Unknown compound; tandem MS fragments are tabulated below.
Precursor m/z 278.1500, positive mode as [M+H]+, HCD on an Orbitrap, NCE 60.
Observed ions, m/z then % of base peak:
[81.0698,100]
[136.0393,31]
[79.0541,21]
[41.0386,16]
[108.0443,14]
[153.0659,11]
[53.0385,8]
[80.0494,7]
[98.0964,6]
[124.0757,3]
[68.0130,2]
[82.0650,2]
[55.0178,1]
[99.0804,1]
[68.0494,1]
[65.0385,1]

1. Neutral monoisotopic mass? 277.1426
2. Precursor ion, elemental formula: C14H20N3O3+
3. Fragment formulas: 136.0393 C7H6NO2+; 81.0698 C6H9+; 79.0541 C6H7+
4. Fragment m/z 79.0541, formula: C6H7+
5. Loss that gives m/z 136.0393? C7H14N2O
6. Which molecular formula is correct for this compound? C14H19N3O3
7. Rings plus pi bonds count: 7
8. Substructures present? amide
9. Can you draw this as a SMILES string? NC(=O)C1(NC(=O)c2cc(C3CC3)no2)CCCCC1
